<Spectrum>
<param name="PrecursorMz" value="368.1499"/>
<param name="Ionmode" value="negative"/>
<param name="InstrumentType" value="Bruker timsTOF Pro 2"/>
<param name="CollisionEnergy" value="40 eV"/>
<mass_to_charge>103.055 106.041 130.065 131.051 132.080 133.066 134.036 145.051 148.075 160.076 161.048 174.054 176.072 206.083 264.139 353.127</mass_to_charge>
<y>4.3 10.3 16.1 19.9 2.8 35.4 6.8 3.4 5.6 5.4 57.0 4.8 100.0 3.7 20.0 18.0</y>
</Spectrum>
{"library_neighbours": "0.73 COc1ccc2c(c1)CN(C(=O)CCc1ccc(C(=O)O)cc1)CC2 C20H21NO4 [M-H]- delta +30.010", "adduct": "[M-H]-", "neutral_mass": "369.1576", "candidate_formulas": "C9H23F4N7O2S (+0.5 ppm), C16H24ClN5O3 (+1.1 ppm), C21H23NO5 (-1.2 ppm), C15H32NO3PS2 (+2.9 ppm); 68 CHNOPSFCl formulas within 10 ppm", "formula": "C21H23NO5", "smiles": "COc1cc2c(cc1OC)CN(C(=O)CCc1ccc(C(=O)O)cc1)CC2"}
